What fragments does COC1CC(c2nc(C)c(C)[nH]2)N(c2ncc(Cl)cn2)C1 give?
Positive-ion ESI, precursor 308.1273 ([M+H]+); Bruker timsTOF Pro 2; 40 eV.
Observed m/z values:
m/z (Th)   I          Ion
================================
97.0766    15         C5H9N2+
112.9911   7          C4H2ClN2+
123.0928   8          C7H11N2+
131.0601   3          C8H7N2+
132.0684   3          C8H8N2+
135.0924   11         C8H11N2+
142.0170   9          C5H5ClN3+
147.0926   100        C9H11N2+
153.0220   3          C7H6ClN2+
154.0174   72         C6H5ClN3+
156.0329   9          C6H7ClN3+
171.0202   6
180.0332   64         C8H7ClN3+
186.0441   61         C7H9ClN3O+
212.0598   5          C9H11ClN3O+
CCS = 172.2
